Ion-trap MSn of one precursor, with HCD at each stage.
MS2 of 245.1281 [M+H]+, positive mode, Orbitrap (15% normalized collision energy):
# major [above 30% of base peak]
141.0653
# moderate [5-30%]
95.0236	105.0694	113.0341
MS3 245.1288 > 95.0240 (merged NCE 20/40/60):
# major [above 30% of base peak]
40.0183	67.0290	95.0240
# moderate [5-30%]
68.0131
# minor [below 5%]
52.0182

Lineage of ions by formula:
C14H17N2O2+ -(C10H14O)-> C4H3N2O+
Question: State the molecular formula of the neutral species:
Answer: C14H16N2O2
Question: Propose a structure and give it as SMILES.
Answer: c1ccccc1C(C)n1cncc1C(=O)OCC
Question: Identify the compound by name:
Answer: Etomidate
